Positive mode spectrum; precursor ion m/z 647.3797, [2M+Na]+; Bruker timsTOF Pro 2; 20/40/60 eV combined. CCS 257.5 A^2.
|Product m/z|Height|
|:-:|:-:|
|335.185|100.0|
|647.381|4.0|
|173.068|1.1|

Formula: C18H24N4O
Smiles: C1CCC(NC(=O)c2cc(C)c(C)cn2)c2nn(C(C)C)cc21
